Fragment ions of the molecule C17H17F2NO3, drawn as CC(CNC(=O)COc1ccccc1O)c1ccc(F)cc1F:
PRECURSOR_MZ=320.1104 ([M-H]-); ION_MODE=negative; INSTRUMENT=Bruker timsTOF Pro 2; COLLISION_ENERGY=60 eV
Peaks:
80.026 5
81.034 7
93.034 10
95.050 3
108.021 100
109.029 65
121.030 8
122.038 17
123.045 10
134.042 6
148.057 27
150.072 5
